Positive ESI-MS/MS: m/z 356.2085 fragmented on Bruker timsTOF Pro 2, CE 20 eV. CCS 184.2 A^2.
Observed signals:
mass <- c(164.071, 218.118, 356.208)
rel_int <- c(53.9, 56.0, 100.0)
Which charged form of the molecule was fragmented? [M+H]+
Q: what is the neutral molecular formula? C19H25N5O2
Structure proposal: C1CC(NCc2ccccc2OCC(=O)NCC2CC2)Cn2ncnc21
